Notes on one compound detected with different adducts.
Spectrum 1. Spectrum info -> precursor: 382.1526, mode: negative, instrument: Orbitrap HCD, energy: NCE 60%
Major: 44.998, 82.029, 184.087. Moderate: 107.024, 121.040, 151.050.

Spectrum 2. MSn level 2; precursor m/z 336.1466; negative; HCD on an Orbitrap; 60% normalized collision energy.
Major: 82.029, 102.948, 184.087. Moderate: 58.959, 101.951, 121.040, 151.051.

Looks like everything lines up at 337.1544 from 382.1526 as [M+HCOO]-, 337.1539 from 336.1466 as [M-H]- neutral.
{"formula": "C18H19N5O2", "fragments": "from the [M-H]- precursor, 151.051 C7H7N2O2-; 82.029 C4H4NO-", "smiles": "Cc1oncc1C(=O)NCCn1nc(-c2ccccn2)cc1C1CC1"}
